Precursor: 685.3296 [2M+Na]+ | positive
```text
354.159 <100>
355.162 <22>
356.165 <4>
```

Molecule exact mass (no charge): 331.1696. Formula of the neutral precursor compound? C18H22FN3O2. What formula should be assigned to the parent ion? C36H44F2N6NaO4+. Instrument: Bruker timsTOF Pro 2. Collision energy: 60 eV. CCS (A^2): 259.7.
